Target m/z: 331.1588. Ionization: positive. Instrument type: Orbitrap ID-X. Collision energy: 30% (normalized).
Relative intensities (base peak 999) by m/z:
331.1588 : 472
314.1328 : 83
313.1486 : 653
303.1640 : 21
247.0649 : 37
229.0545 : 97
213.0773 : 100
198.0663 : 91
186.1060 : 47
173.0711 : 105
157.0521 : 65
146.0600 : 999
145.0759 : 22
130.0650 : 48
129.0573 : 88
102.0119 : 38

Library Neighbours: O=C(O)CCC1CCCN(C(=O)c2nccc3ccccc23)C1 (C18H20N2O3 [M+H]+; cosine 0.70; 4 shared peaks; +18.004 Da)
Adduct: [M+H]+
Formula: C17H22N4OS
Fragments: 314.1328 C17H20N3OS+; 313.1486 C17H21N4S+; 247.0649 C11H11N4OS+; 229.0545 C11H9N4S+; 213.0773 C11H9N4O+; 198.0663 C11H8N3O+; 186.1060 C8H16N3S+
Rdbe: 9
Smiles: n1nc2c(nc1SCCCCCC)OC(C)Nc1ccccc1-2
